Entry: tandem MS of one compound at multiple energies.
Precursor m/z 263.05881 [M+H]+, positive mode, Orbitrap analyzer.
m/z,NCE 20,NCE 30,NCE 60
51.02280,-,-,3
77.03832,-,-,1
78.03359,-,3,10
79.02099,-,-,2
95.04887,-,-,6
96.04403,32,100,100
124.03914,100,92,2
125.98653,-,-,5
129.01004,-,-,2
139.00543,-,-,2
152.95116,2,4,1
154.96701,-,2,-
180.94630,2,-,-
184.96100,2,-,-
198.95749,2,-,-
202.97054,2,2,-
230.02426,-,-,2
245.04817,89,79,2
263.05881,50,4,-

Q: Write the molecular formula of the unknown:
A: C13H11ClN2O2
Q: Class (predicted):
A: Anilides
Q: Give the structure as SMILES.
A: COc1cc(NC(=O)c2ccccn2)ccc1Cl
